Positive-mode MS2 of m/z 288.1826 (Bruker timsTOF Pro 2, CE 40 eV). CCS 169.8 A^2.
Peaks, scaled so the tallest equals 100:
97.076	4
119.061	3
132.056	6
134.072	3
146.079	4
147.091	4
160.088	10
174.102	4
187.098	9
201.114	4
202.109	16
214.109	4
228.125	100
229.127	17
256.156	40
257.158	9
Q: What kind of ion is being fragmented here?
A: [M+H]+
Q: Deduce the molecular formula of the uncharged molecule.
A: C15H21N5O
Q: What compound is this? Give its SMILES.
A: COC1CCCN(c2ccc(-n3nc(C)cc3C)nn2)C1
Q: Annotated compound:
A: 3-(3,5-dimethyl-1H-pyrazol-1-yl)-6-(3-methoxypiperidin-1-yl)pyridazine
